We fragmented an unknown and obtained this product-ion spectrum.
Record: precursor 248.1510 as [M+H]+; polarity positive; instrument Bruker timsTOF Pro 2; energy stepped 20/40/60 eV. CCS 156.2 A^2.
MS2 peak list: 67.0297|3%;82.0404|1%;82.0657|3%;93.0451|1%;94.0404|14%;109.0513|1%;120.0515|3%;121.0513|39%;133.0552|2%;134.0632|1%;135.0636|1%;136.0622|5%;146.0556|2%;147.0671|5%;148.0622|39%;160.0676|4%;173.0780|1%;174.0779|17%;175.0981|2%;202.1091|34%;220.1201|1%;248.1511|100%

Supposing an [M+H]+ ion, M works out to 248.1510 - 1.0073 = 247.1437 Da.
Neutral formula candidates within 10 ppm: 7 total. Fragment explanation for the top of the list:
C12H17N5O +1.7 ppm, 92%
C10H22N3O2P -5.0 ppm, 84%
C11H22ClN3O -5.7 ppm, 82%
C7H17F4N5 +6.9 ppm, 29%
C11H21NO5 +7.1 ppm, 84%
Best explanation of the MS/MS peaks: C12H17N5O (+1.7 ppm, RDBE 7).
Fragment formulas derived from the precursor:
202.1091 C10H12N5+, loss of ethanol (C2H6O)
174.0779 C8H8N5+, loss of C4H10O
148.0622 C6H6N5+, loss of C6H12O
147.0671 C7H7N4+, loss of C5H11NO
136.0622 C5H6N5+, loss of C7H12O
121.0513 C5H5N4+, loss of C7H13NO
Substructure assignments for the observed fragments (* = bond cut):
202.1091 *CC1CCN(c2nccn3cnnc23)C1
174.0779 *CCN(C*)c1nccn2cnnc12
136.0622 *N(*)c1nccn2cnnc12
121.0513 *c1nccn2cnnc12
These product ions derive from CCOCC1CCN(c2nccn3cnnc23)C1, molecular formula C12H17N5O.
